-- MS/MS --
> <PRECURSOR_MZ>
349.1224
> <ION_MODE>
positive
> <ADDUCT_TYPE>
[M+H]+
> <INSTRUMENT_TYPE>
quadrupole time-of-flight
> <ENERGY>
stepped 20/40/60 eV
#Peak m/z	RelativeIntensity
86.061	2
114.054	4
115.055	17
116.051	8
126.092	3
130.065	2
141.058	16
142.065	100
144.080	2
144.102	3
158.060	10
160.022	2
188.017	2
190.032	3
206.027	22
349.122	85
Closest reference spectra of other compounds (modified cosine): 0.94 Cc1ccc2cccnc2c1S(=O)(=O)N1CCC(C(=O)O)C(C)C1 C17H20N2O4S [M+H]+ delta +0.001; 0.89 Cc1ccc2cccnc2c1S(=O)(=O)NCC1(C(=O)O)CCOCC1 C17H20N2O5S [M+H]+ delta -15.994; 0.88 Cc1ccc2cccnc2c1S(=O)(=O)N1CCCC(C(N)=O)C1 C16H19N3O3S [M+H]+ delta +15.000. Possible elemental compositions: C17H20N2O4S (+2.1 ppm), C15H25O5PS (-2.6 ppm), C16H19F3O5 (-9.6 ppm); 93 CHNOPSFCl formulas within 10 ppm. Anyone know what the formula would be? C17H20N2O4S. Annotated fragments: 206.027 C10H8NO2S+; 142.065 C10H8N+; 114.054 C5H8NO2+. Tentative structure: N1(S(=O)(=O)c2c(C)ccc3cccnc23)CCC(C(=O)O)C1CC.
